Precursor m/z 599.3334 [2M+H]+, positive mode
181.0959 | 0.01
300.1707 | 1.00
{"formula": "C17H21N3O2", "fragments": "300.1707 C17H22N3O2+", "smiles": "c1cc2c(cc1C)OC(C)CN2C(=O)c1cn(C)nc1CC", "instrument": "Bruker timsTOF Pro 2", "collision_energy": "20 eV", "ccs": "247.5"}
